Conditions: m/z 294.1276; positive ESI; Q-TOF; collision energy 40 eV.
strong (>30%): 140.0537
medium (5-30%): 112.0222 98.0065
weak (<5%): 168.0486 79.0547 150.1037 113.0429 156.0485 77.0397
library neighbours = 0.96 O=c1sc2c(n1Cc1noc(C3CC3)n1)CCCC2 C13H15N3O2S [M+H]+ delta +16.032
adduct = [M+H]+
formula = C14H19N3O2S
fragments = 168.0486 C8H10NOS+, 140.0537 C7H10NS+, 112.0222 C5H6NS+, 98.0065 C4H4NS+
groups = thiazole
smiles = CC(C)(C)c1nc(Cn2c3c(sc2=O)CCCC3)no1
